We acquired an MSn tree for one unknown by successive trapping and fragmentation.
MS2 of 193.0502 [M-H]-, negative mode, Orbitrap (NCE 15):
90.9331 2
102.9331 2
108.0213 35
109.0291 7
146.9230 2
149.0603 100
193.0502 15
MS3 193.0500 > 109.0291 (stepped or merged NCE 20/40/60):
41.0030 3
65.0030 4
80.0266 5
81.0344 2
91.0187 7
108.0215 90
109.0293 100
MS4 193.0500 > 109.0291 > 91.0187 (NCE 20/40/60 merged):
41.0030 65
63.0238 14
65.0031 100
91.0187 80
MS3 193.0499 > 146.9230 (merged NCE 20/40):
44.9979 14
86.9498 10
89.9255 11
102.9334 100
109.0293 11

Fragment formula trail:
C10H9O4- -(C4H4O2)-> C6H5O2- -(H2O)-> C6H3O-
Q: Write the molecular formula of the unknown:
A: C10H10O4
Q: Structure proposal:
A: CC1Oc2ccccc2OC1C(=O)O
